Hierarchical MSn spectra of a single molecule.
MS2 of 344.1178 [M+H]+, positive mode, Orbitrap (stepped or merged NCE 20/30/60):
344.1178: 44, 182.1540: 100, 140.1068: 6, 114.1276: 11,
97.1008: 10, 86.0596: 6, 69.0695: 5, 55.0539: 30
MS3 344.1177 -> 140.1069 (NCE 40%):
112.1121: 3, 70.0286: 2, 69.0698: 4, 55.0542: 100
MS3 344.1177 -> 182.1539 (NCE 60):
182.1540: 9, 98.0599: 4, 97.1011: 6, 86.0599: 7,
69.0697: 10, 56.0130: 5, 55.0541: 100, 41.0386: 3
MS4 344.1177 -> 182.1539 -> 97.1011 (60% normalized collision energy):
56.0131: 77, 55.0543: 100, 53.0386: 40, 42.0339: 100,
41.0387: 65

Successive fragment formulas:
C17H24Cl2NO2+ -(C9H10Cl2O)-> C8H14NO+
C17H24Cl2NO2+ -(C6H4Cl2O)-> C11H20NO+ -(C4H7NO)-> C7H13+
Question: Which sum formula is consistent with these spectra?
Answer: C17H23Cl2NO2
Question: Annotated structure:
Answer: CC1CC(C)CN(C(=O)CCCOc2ccc(Cl)cc2Cl)C1
